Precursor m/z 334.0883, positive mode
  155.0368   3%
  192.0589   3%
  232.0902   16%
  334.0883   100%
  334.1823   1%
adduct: [M+H]+
formula: C15H16ClN5S
fragments: 232.0902 C12H14N3S+
smiles: Cc1sc2ncnc(N3CC(Cn4cc(Cl)cn4)C3)c2c1C
instrument: Orbitrap ID-X
collision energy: NCE 20
